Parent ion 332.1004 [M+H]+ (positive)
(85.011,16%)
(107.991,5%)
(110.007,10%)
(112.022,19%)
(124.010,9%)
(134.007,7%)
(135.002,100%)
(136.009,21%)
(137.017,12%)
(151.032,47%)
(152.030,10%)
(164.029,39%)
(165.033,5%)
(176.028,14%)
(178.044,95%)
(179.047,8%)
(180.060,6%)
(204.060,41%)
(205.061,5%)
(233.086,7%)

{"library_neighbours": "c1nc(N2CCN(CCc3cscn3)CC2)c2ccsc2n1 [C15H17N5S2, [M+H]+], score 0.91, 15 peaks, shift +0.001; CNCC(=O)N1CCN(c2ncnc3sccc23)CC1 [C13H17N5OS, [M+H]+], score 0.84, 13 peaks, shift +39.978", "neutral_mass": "331.0925", "formula": "C15H17N5S2", "smiles": "c1nc(N2CCN(CCc3cncs3)CC2)c2ccsc2n1", "instrument": "Bruker timsTOF Pro 2", "collision_energy": "60 eV", "ccs": "171.9"}
